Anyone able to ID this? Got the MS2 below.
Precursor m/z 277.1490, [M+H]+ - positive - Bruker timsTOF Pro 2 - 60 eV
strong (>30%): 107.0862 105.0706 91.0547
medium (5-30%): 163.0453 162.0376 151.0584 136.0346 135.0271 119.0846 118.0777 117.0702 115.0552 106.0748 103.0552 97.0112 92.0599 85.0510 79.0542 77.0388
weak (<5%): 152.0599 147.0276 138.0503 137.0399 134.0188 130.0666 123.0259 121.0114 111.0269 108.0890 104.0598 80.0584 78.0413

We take [M+H]+, so the intact neutral weighs 277.1490 - 1.0073 = 276.1417 Da.
Considering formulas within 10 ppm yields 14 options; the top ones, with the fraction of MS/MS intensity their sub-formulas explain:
C11H21FN4OS -1.0 ppm, 75%
C14H20N4S +3.1 ppm, 90%
C11H18F2N4O2 +7.0 ppm, 79%
C16H18F2N2 -7.5 ppm, 67%
Formula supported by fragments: C14H20N4S, +3.1 ppm, RDBE 7.
Breaking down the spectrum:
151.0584 C9H11S+, loss of C5H10N4
136.0346 C8H8S+, loss of C6H13N4
135.0271 C8H7S+, loss of C6H14N4
107.0862 C8H11+, loss of C6H10N4S
105.0706 C8H9+, loss of C6H12N4S
103.0552 C8H7+, loss of C6H14N4S
91.0547 C7H7+, loss of C7H14N4S
85.0510 C2H5N4+, loss of C12H16S
77.0388 C6H5+, loss of C8H16N4S; phenyl
Putative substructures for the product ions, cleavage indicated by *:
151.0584 *CSc1ccc(C)c(C)c1
136.0346 *Sc1ccc(C)c(C)c1
135.0271 *Sc1ccc(C)c(C)c1
107.0862 *c1ccc(C)c(C)c1
Hence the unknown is c1cc(C)c(C)cc1SCc1nnnn1CCCC, corresponding to C14H20N4S.
